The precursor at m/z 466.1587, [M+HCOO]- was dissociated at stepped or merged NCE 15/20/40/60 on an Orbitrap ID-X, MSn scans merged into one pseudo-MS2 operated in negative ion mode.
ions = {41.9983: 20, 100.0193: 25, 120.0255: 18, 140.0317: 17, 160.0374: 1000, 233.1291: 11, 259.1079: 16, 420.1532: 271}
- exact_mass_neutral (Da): 421.1613
- What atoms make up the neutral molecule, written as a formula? C21H22F3N3O3
- Which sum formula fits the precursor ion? C22H23F3N3O5-
- Note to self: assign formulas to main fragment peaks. 420.1532 C21H21F3N3O3-
- Proposed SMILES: CCOc1ccc(N2CC(CNC(=O)Nc3ccc(C(F)(F)F)cc3)CC2=O)cc1
